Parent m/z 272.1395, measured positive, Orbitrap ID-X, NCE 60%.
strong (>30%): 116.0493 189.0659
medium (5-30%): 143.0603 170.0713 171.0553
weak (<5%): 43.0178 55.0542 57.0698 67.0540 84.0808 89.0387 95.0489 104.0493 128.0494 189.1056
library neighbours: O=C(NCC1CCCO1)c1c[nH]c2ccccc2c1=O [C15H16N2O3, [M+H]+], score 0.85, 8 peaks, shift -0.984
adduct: [M+H]+
neutral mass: 271.1321
formula: C15H17N3O2
rdbe: 9
groups: amide, benzene ring, imidazole
smiles: CC1(CNC(=O)c2cnc(-c3ccccc3)[nH]2)COC1
